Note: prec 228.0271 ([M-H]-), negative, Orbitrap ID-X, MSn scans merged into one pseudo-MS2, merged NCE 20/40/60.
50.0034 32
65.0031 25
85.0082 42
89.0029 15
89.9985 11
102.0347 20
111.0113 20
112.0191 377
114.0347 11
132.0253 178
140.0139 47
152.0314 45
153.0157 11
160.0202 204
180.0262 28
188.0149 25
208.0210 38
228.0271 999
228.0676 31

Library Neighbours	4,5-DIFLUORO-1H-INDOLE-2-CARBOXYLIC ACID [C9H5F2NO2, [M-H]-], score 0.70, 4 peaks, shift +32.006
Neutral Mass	229.0351
Formula	C10H6F3NO2
Smiles	Nc1ccc2c(C(F)(F)F)cc(=O)oc2c1
